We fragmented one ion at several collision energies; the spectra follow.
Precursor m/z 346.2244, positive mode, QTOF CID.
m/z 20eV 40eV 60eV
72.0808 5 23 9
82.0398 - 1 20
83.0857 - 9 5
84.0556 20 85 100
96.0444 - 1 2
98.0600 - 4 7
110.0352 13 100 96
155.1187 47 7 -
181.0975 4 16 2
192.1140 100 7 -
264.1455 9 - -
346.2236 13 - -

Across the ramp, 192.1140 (C10H14N3O+) is the base peak at the low end and 84.0556 (C3H6N3+) at the high end.
Fragmented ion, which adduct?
[M+H]+
Fragment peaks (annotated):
192.1140 C10H14N3O+, 181.0975 C9H13N2O2+, 155.1187 C8H15N2O+, 110.0352 C4H4N3O+, 84.0556 C3H6N3+, 82.0398 C3H4N3+, 72.0808 C4H10N+
Determine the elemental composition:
C18H27N5O2
Structure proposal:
O=C(NCC1CC(=O)N(C2CC2)C1)Nc1ccnn1C1CCCCC1
